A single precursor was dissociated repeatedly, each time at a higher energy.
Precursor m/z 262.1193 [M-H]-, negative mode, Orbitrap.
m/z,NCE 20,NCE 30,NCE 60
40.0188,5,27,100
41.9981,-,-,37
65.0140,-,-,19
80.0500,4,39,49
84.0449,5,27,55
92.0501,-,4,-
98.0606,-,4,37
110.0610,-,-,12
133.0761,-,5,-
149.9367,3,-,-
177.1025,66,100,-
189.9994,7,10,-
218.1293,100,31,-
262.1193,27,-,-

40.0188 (C2H2N-) becomes the base peak at high energy, while 218.1293 (C12H16N3O-) holds that role at low energy.
formula	C13H17N3O3
smiles	O=C(O)c1cc(C2CCN(C(=O)C3CC3)CC2)[nH]n1
